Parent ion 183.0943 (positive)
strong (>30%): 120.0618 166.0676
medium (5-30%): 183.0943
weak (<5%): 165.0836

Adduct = [M+H]+
Candidate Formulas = C7H16FO2P (-0.9 ppm), C6H12F2N2O2 (+1.9 ppm), C8H16ClFO (-1.9 ppm), C9H14N2S (-4.1 ppm); 5 CHNOPSFCl formulas within 5 ppm
Formula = C6H12F2N2O2
Neutral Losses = H3N (ammonia) to 166.0676; H2O (water) to 165.0836
Rdbe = 1
Smiles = NCCCC(N)(C(=O)O)C(F)F
Name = Eflornithine
Instrument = Orbitrap ID-X
Collision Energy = 20% (normalized)
